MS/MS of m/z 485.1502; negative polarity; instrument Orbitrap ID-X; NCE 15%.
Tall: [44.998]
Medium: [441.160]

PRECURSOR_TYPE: [M+HCOO]-. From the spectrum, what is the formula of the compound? C22H24N4O4S. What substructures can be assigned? lactam; sulfonamide; benzene ring; pyridine; piperidine. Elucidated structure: O=C1CCCCN1C1CCN(S(=O)(=O)c2cnc3onc(-c4ccccc4)c3c2)CC1.
